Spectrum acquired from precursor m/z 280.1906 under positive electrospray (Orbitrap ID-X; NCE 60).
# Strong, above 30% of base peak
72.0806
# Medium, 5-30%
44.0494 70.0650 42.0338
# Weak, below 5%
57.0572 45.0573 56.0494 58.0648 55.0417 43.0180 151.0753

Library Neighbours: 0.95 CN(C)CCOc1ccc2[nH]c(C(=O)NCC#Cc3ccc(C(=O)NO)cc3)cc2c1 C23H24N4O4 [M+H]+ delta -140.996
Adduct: [M+H]+
Neutral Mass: 279.1834
Candidate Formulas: C14H27F2NS (+0.3 ppm), C16H25NO3 (-0.4 ppm), C10H26N5O2P (+3.3 ppm), C13H26FNO4 (-4.5 ppm); 6 CHNOPSFCl formulas within 5 ppm
Formula: C16H25NO3
Class: Monoterpenoids
Smiles: CC(=O)Oc1cc(C(C)C)c(OCCN(C)C)cc1C
Name: Moxisylyte
